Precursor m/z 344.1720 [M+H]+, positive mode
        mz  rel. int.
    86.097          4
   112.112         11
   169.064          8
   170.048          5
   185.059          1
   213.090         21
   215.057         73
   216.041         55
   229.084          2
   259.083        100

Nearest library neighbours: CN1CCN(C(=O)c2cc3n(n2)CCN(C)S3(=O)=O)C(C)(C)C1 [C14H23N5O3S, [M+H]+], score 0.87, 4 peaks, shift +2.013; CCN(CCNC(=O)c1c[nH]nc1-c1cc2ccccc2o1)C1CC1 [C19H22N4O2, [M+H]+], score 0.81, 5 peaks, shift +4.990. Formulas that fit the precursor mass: C17H21N5O3 (+0.8 ppm), C10H27ClN7O2P (-1.5 ppm), C15H31Cl2NO3 (-9.8 ppm); 42 CHNOPSFCl formulas within 10 ppm. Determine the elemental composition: C17H21N5O3. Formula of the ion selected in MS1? C17H22N5O3+. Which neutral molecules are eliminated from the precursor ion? C5H11N (piperidine) to 259.083. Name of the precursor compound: 1-(4-nitrophenyl)-N-[2-(piperidin-1-yl)ethyl]-1H-pyrazole-3-carboxamide. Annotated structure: O=C(NCCN1CCCCC1)c1ccn(-c2ccc([N+](=O)[O-])cc2)n1. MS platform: Bruker timsTOF Pro 2. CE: 40 eV. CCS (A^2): 189.5.
